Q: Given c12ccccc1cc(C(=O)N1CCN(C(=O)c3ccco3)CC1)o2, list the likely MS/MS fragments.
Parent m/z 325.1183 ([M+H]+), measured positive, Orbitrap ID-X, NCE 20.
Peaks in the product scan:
strong (>30%): 325.118 [C18H17N2O4+] 145.028 [C9H5O2+] 95.013 [C5H3O2+]
medium (5-30%): 275.103 257.092 [C14H13N2O3+] 225.087 207.076 [C10H11N2O3+] 181.097 [C9H13N2O2+] 139.050 [C6H7N2O2+]
weak (<5%): 188.071 [C11H10NO2+] 113.071 [C5H9N2O+]
